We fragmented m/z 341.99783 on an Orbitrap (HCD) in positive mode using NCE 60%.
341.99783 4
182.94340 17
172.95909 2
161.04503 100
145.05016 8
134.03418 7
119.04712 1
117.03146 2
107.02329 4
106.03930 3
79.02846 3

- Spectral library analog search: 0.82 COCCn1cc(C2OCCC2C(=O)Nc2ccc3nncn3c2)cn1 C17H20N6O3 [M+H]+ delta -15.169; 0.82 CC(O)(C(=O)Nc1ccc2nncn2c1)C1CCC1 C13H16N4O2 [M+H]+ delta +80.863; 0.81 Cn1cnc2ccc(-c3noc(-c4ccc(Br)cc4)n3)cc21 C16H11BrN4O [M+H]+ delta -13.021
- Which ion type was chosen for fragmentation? [M+H]+
- Uncharged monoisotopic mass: 340.9912
- What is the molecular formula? C14H8BrN5O
- Identify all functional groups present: benzene ring, pyridine, aryl bromide
- Compound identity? 5-(4-BROMOPHENYL)-3-{[1,2,4]TRIAZOLO[4,3-A]PYRIDIN-6-YL}-1,2,4-OXADIAZOLE
- Structural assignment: Brc1ccc(-c2nc(-c3ccc4nncn4c3)no2)cc1
